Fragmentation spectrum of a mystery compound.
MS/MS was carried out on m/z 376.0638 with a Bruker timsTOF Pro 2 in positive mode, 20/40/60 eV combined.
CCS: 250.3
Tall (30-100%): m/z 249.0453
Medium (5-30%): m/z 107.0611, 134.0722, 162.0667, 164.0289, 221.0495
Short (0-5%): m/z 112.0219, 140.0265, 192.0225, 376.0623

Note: [M+H]+ assumed; M = 376.0638 - 1.0073 = 375.0565 Da.
Mass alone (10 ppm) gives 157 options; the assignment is C16H14ClN5O2S, error +2.3 ppm, RDBE 12.
Top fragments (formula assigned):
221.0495 C9H9N4OS+, loss of C7H6ClNO
192.0225 C8H6N3OS+, loss of C8H9ClN2O
Formula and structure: C16H14ClN5O2S; Cc1nc2nc(SCC(=O)Nc3cccc(Cl)c3)[nH]c(=O)c2nc1C
